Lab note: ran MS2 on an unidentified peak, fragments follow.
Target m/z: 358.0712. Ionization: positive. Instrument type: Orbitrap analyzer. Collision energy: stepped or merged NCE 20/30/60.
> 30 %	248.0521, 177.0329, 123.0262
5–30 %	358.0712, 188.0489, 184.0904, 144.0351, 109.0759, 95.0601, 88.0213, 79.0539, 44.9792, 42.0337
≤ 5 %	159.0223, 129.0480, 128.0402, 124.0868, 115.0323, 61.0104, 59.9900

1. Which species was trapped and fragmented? [M+H]+
2. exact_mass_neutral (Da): 357.0639
3. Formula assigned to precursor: C14H20N3O2S3+
4. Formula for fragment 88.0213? C3H6NS+
5. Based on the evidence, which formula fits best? C14H19N3O2S3
6. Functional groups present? sulfonamide; thioether; thiophene; imidazole
7. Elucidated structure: Cc1nc(S(=O)(=O)N2CCSC(c3cccs3)CC2)cn1C
